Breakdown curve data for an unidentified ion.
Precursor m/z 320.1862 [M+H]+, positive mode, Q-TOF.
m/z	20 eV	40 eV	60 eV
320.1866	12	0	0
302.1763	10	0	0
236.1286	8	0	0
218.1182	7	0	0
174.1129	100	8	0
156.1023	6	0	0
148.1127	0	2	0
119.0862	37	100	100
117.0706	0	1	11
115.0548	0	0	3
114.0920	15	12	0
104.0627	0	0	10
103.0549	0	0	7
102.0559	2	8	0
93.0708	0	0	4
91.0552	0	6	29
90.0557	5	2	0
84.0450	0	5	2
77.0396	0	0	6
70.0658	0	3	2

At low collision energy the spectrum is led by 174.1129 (C8H16NO3+); at high energy, 119.0862 (C9H11+) takes over.
Label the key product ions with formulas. 302.1763 C18H24NO3+, 174.1129 C8H16NO3+, 119.0862 C9H11+, 117.0706 C9H9+, 114.0920 C6H12NO+, 91.0552 C7H7+
Formula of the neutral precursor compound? C18H25NO4
Deduced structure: Cc1ccc(C)c(CC(=O)N(CCC(=O)O)C2CCOCC2)c1
